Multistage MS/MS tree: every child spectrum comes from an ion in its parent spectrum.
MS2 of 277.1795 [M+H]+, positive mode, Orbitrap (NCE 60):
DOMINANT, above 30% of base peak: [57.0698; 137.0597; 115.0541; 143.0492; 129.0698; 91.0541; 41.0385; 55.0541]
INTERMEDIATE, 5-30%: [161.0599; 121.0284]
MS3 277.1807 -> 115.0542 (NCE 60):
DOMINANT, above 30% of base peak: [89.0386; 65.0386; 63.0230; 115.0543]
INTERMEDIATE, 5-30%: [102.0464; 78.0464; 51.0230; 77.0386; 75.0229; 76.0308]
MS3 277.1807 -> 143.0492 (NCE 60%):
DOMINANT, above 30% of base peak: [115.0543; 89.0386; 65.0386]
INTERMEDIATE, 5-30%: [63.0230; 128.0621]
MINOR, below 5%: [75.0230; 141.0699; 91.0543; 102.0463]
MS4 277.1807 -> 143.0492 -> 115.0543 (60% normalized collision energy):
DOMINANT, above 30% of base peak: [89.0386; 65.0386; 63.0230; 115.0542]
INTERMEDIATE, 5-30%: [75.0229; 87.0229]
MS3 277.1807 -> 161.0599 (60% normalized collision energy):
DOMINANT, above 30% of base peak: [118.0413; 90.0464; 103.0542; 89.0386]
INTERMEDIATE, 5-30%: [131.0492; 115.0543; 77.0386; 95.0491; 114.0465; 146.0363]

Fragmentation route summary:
C17H25O3+ -(C8H18O3)-> C9H7+
C17H25O3+ -(C7H18O2)-> C10H7O+ -(CO)-> C9H7+
C17H25O3+ -(C7H16O)-> C10H9O2+
Formula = C17H24O3
Smiles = CCCCCCCC(=O)C=Cc1ccc(O)c(OC)c1
